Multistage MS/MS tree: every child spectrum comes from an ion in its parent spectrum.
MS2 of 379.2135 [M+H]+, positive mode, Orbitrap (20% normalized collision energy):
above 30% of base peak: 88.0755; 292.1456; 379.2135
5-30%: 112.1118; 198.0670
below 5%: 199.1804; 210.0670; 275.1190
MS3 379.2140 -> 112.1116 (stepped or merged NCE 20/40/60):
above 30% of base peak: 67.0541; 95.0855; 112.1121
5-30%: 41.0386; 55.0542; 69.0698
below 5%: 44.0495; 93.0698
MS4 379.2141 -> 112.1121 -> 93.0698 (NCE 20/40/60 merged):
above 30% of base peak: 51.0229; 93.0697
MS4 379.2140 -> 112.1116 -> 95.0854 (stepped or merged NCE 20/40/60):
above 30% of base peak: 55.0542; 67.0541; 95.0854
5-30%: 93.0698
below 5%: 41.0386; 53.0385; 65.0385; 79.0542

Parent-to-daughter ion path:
C19H28FN4O3+ -(C12H14FN3O3)-> C7H14N+ -(H5N)-> C7H9+
C19H28FN4O3+ -(C12H14FN3O3)-> C7H14N+ -(H3N)-> C7H11+
Question: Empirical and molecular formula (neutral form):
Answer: C19H27FN4O3
Question: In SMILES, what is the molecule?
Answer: NC(=O)c1ccc(F)c(NC(=O)NCC2(N3CCOCC3)CCCCC2)c1
